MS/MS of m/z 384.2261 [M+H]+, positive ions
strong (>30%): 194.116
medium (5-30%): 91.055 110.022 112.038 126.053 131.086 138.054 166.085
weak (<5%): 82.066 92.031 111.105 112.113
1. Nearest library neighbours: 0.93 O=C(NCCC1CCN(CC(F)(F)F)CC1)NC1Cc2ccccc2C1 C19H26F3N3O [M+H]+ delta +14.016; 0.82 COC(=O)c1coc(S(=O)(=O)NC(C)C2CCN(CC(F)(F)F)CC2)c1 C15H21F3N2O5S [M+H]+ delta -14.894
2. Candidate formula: C20H28F3N3O
3. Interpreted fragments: 194.116 C9H15F3N+, 166.085 C7H11F3N+, 138.054 C5H7F3N+, 126.053 C4H7F3N+, 112.038 C3H5F3N+
4. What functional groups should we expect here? tertiary amine; urea; benzene ring; piperidine; trifluoromethyl
5. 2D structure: CC1(NC(=O)NCCC2CCN(CC(F)(F)F)CC2)Cc2ccccc2C1
6. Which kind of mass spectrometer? Bruker timsTOF Pro 2
7. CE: 60 eV
8. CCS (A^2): 181.6
